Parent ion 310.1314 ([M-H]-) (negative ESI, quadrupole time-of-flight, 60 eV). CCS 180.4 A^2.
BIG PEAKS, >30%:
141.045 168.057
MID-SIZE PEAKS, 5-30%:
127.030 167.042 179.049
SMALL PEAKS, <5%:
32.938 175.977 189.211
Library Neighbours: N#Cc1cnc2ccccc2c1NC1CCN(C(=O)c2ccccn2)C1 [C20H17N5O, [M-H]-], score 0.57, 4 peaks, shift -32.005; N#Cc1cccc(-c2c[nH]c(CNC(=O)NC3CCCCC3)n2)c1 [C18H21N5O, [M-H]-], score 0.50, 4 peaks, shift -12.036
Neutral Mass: 311.1382
Candidate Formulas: C16H17N5O2 (+1.5 ppm), C8H18F5N5O2 (+2.0 ppm), C14H22N3O3P (-3.9 ppm), C12H25NO6S (-5.1 ppm); 27 CHNOPSFCl formulas within 10 ppm
Formula: C16H17N5O2
Fragments: 168.057 C10H6N3-, 141.045 C9H5N2-
Rdbe: 11
Name: N-{[4-(3-cyanophenyl)-1H-imidazol-2-yl]methyl}morpholine-4-carboxamide
Smiles: c1cc(C#N)cc(-c2c[nH]c(CNC(=O)N3CCOCC3)n2)c1
